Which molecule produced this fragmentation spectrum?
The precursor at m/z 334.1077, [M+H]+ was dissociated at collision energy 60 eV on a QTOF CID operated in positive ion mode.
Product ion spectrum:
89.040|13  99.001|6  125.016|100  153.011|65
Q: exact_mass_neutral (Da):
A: 333.0993
Q: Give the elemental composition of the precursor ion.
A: C15H17ClN5O2+
Q: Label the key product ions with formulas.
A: 153.011 C8H6ClO+, 125.016 C7H6Cl+, 89.040 C7H5+
Q: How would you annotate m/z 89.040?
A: C7H5+
Q: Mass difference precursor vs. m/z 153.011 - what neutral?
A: C7H11N5O
Q: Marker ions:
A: 125.016 = chlorobenzyl
Q: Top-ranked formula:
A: C15H16ClN5O2
Q: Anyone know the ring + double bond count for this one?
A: 10
Q: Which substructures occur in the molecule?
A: amide; lactam; benzene ring; aryl chloride
Q: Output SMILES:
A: Cc1ccc(C(=O)N(C)Cc2nnc3n2CCNC3=O)cc1Cl
Q: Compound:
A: 3-chloro-N,4-dimethyl-N-({8-oxo-5H,6H,7H,8H-[1,2,4]triazolo[4,3-a]pyrazin-3-yl}methyl)benzamide
